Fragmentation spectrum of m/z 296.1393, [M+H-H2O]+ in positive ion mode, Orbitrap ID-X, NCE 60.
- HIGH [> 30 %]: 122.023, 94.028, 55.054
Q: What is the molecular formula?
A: C17H19N3O3
Q: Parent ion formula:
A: C17H18N3O2+
Q: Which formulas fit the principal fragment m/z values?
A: 122.023 C6H4NO2+, 94.028 C5H4NO+, 55.054 C4H7+
Q: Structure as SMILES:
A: O=C(NCC(O)c1ccccn1)c1ccnc(OCC2CC2)c1
